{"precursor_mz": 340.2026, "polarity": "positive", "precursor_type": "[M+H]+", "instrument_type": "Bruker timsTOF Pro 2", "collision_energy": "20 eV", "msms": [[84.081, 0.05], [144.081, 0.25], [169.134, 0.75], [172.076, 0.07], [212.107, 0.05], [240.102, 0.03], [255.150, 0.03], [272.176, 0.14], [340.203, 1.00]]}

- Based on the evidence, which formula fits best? C20H25N3O2
- What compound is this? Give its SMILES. Cc1cccc2c(CC(=O)N3CCC(NC(=O)C4CC4)CC3)c[nH]c12
- Which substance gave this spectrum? N-{1-[2-(7-methyl-1H-indol-3-yl)acetyl]piperidin-4-yl}cyclopropanecarboxamide
